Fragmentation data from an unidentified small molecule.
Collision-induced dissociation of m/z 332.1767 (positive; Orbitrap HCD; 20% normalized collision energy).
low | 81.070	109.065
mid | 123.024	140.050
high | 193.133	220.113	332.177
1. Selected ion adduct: [M+H]+
2. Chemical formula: C18H22FN3O2
3. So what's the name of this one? 2-FLUORO-N-{1-[3-(PROPAN-2-YL)-1,2,4-OXADIAZOL-5-YL]CYCLOHEXYL}BENZAMIDE
4. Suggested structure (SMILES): CC(C)c1noc(C2(NC(=O)c3ccccc3F)CCCCC2)n1
